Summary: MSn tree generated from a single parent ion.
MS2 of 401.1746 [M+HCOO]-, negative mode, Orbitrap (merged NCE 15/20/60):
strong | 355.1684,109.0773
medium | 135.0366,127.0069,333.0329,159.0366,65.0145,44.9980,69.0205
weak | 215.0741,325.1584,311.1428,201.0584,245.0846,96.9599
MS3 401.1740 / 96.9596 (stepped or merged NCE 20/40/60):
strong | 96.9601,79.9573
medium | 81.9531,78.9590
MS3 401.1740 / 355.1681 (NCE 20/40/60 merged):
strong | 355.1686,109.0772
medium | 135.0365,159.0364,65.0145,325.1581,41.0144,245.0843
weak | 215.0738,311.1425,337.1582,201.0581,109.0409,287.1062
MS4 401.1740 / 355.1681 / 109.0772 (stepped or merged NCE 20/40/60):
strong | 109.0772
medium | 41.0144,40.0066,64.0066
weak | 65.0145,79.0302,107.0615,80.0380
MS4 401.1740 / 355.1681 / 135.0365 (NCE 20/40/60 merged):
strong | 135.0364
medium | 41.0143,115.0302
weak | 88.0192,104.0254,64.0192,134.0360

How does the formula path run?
C19H22FN6O3-, minus CH2O2 gives C18H20FN6O-
Suggest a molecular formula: C18H21FN6O. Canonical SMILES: OCCNc1nc(NC2CCCC2)nc2c1cnn2-c1ccc(F)cc1.
